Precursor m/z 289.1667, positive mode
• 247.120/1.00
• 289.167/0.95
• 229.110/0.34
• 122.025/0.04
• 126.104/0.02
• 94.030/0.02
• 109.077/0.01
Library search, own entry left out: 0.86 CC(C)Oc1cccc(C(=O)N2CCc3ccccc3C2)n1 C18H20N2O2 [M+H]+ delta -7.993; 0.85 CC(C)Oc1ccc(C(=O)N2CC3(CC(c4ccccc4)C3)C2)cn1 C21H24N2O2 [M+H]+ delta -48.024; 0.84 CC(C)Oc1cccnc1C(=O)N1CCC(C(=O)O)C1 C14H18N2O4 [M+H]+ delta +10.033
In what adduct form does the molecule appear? [M+H]+
Candidate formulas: C15H20N4O2 (+2.8 ppm), C13H25N2O3P (-3.0 ppm), C15H28OS2 (+4.4 ppm), C9H22F2N4O4 (-5.2 ppm), C14H24O6 (+7.4 ppm); 16 CHNOPSFCl formulas within 10 ppm
What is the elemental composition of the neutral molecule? C15H20N4O2
Structure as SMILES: Cc1nn(C)c(C)c1NC(=O)c1cccc(OC(C)C)n1
Compound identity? 6-(propan-2-yloxy)-N-(1,3,5-trimethyl-1H-pyrazol-4-yl)pyridine-2-carboxamide
Instrument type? Bruker timsTOF Pro 2
Collision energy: 20 eV
CCS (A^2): 175.9
